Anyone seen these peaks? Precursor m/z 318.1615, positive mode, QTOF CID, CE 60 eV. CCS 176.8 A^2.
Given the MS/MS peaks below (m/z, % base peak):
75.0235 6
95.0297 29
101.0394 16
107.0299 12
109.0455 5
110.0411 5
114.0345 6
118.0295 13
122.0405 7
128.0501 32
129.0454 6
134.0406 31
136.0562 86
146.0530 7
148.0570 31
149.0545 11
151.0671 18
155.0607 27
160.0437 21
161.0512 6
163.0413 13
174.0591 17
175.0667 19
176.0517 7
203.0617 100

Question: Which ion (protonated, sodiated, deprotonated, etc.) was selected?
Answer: [M+H]+
Question: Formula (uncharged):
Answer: C17H20FN3O2
Question: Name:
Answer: 1-(2-fluorophenyl)-5-methyl-N-[(oxan-3-yl)methyl]-1H-pyrazole-4-carboxamide
Question: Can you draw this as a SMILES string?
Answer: Cc1c(C(=O)NCC2CCCOC2)cnn1-c1ccccc1F
